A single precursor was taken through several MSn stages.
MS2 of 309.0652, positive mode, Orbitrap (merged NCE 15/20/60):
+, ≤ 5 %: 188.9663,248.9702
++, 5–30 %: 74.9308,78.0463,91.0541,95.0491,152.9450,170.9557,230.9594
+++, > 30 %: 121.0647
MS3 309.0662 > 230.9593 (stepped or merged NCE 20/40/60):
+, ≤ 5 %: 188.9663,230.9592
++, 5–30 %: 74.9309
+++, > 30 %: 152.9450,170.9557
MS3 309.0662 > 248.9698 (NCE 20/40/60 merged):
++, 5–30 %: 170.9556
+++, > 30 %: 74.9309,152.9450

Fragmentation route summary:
C12H13N4O4S+ -(C4H12)-> C8HN4O4S+
ADDUCT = [M+H]+
FORMULA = C12H12N4O4S
SMILES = c1cc(OC)ccc1CNC(=O)Nc1ncc([N+](=O)[O-])s1
NAME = AR-A014418
